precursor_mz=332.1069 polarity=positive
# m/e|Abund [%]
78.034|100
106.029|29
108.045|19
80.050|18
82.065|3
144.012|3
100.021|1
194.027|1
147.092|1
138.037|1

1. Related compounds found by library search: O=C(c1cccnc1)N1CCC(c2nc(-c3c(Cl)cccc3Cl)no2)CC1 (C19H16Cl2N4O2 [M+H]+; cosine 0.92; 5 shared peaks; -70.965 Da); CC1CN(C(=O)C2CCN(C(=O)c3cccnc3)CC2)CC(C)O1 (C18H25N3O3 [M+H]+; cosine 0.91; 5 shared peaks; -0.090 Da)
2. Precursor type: [M+H]+
3. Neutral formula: C16H17N3O3S
4. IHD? 10
5. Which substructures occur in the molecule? carboxylic acid, amide, pyridine, piperidine, thiazole
6. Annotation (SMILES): Cc1nc(C2CCN(C(=O)c3cccnc3)CC2)sc1C(=O)O
7. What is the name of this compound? 4-methyl-2-[1-(pyridine-3-carbonyl)piperidin-4-yl]-1,3-thiazole-5-carboxylic acid
8. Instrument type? Bruker timsTOF Pro 2
9. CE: 60 eV
10. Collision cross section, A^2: 172.2
